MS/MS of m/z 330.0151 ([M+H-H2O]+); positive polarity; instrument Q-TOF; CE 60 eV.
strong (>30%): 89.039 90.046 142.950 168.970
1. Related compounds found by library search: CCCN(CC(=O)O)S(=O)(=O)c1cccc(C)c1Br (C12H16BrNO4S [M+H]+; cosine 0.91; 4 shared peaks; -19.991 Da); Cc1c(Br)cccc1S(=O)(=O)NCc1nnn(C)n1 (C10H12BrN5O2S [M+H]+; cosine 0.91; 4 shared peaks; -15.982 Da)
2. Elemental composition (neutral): C13H18BrNO3S
3. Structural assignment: Cc1ccc(Br)c(S(=O)(=O)NCC2CCCC2O)c1
